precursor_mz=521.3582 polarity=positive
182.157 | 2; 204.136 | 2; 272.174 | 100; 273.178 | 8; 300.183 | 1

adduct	[2M+Na]+
neutral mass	249.1841
formula	C14H23N3O
smiles	CC1CCCC(NC(=O)CCn2cccn2)C1C
instrument	Bruker timsTOF Pro 2
collision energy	60 eV
ccs	229.0
